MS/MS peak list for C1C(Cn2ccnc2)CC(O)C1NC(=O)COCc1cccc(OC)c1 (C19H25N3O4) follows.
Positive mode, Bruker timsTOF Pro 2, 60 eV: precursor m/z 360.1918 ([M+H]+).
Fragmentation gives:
77.0401 15 C6H5+
78.0474 9 C6H6+
91.0553 63 C7H7+
106.0424 9
121.0658 100 C8H9O+
